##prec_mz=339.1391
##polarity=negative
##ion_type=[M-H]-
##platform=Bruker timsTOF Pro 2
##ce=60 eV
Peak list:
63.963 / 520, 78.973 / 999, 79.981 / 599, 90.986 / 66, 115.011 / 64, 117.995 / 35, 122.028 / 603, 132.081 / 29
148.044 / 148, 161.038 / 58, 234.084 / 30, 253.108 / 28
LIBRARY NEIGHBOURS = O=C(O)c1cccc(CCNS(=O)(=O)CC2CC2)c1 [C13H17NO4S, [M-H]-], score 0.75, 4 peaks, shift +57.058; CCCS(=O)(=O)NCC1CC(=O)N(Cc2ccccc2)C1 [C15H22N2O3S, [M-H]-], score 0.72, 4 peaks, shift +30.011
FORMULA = C16H24N2O4S
SMILES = N(C1CCN(Cc2ccccc2C(=O)O)CC1)S(=O)(=O)CCC
